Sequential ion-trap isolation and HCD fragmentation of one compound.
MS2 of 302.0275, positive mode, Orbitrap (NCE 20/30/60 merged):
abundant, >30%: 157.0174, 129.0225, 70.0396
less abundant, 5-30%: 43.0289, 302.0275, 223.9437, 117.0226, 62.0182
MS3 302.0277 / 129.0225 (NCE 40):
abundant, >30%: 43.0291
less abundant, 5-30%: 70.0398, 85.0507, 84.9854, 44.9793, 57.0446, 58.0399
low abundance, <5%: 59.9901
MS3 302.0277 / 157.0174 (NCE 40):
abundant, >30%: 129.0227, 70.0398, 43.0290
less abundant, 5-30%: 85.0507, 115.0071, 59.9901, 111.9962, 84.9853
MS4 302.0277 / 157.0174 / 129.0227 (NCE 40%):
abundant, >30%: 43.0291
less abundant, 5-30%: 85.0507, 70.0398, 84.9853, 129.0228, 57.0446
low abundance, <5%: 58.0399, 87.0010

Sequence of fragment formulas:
C10H10ClFN5OS+, minus C6H5ClFN gives C4H5N4OS+, minus CO gives C3H5N4S+
1. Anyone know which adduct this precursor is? [M+H]+
2. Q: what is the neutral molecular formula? C10H9ClFN5OS
3. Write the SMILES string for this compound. O=C(CSc1n[nH]c(N)n1)Nc1ccc(F)c(Cl)c1
